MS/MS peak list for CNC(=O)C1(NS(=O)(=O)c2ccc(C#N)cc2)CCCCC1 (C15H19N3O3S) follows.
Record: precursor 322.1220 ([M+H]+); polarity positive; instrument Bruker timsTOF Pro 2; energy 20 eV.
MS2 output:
mz,intensity
140.108,100
263.085,23
83.086,16
98.097,13
183.150,12
237.122,9
322.124,7
183.023,5
